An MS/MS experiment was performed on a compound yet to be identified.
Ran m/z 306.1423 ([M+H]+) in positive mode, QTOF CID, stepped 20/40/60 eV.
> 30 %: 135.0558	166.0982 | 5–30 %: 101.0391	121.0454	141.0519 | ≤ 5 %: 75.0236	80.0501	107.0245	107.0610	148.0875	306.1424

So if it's [M+H]+, the molecule itself is 306.1423 - 1.0073 = 305.1350 Da.
26 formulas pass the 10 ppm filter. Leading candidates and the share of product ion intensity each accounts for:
C13H18F3N3O2 -0.3 ppm, 96%
C16H17F2N3O +3.5 ppm, 100%
C13H21F2N3OS -7.6 ppm, 96%
The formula C16H17F2N3O best accounts for the observed fragments, at +3.5 ppm and RDBE 9.
The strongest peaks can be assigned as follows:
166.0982 C8H12N3O+, loss of C8H6F2
141.0519 C8H7F2+, loss of C8H11N3O
135.0558 C7H7N2O+, loss of C9H11F2N
121.0454 C8H6F+, loss of C8H12FN3O
101.0391 C8H5+, loss of C8H13F2N3O
Here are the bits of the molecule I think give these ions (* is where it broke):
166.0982 *N(C)C(=O)c1cn2c(n1)CCC2
141.0519 *C(C)c1cc(F)ccc1F
135.0558 *C(=O)c1cn2c(n1)CCC2
Everything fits N-[1-(2,5-difluorophenyl)ethyl]-N-methyl-5H,6H,7H-pyrrolo[1,2-a]imidazole-2-carboxamide, C16H17F2N3O, SMILES CC(c1cc(F)ccc1F)N(C)C(=O)c1cn2c(n1)CCC2.
No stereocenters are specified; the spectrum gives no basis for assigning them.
